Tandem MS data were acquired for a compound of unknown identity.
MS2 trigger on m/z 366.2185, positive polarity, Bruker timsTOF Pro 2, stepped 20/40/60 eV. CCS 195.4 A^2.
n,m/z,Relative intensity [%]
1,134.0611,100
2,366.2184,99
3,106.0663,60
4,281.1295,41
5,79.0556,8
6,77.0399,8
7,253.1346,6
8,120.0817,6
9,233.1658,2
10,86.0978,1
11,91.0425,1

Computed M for [M+H]+: 366.2185 - 1.0073 = 365.2112
Taking C22H27N3O2 from the 34 candidates at 10 ppm (+2.5 ppm error, RDBE 11).
Fragment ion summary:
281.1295 C17H17N2O2+, loss of piperidine (C5H11N)
134.0611 C8H8NO+, loss of C14H20N2O
106.0663 C7H8N+, loss of C15H20N2O2
79.0556 C6H7+, loss of C16H21N3O2
77.0399 C6H5+, loss of C16H23N3O2; phenyl
Possible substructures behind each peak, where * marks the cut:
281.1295 *C(=O)CN(C(=O)c1ccc(C)nc1C)c1ccc(C)cc1
134.0611 *C(=O)c1ccc(C)nc1C
106.0663 *c1ccc(C)nc1C
79.0556 *c1ccc(*)cc1
The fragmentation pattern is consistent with Cc1ccc(N(CC(=O)N2CCCCC2)C(=O)c2ccc(C)nc2C)cc1, formula C22H27N3O2.
